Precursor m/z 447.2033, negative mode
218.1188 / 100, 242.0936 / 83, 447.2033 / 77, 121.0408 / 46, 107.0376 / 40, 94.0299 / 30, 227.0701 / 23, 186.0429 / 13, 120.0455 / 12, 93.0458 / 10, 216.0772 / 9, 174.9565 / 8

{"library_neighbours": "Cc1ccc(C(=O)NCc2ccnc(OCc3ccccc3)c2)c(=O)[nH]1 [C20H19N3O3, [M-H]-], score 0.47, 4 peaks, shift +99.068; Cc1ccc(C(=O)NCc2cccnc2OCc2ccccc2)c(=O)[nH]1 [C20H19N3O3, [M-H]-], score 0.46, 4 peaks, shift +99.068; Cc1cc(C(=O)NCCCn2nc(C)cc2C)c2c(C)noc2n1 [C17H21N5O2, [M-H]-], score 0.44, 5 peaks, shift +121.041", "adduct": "[M-H]-", "formula": "C25H28N4O4", "groups": "amide, methoxy, benzene ring, piperidine", "smiles": "COc1ccc(-n2nc(N3CCCC(C(=O)NCc4cccc(OC)c4)C3)ccc2=O)cc1", "name": "1-[1-(4-METHOXYPHENYL)-6-OXO-1,6-DIHYDROPYRIDAZIN-3-YL]-N-[(3-METHOXYPHENYL)METHYL]PIPERIDINE-3-CARBOXAMIDE", "instrument": "Orbitrap ID-X, MSn scans merged into one pseudo-MS2", "collision_energy": "NCE 20/40/45/60 merged"}
